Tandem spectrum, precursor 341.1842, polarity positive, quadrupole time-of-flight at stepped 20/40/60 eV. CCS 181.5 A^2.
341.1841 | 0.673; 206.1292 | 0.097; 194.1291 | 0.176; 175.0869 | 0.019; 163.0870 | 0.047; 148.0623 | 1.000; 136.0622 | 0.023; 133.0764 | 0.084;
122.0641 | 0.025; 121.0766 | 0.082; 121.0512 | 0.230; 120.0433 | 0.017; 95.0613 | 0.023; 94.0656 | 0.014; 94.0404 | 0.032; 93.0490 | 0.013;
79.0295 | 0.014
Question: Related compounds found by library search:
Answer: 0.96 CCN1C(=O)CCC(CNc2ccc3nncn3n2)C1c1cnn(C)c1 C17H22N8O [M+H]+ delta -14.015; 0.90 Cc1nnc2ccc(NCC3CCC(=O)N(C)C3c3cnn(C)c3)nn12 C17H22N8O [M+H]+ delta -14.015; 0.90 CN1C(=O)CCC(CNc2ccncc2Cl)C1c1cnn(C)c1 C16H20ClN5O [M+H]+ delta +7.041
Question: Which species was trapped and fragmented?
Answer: [M+H]+
Question: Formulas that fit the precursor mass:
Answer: C16H20N8O (+2.7 ppm), C16H28F3O2P (-2.9 ppm), C17H34Cl2S (+3.2 ppm), C11H20F4N8 (+6.5 ppm); 39 CHNOPSFCl formulas within 10 ppm
Question: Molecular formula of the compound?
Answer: C16H20N8O
Question: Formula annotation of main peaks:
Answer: 206.1292 C11H16N3O+; 194.1291 C10H16N3O+; 163.0870 C9H11N2O+; 148.0623 C6H6N5+; 133.0764 C8H9N2+; 121.0766 C7H9N2+; 121.0512 C5H5N4+
Question: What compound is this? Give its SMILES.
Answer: C1CC(CNc2ccc3nncn3n2)C(c2cnn(C)c2)N(C)C1=O
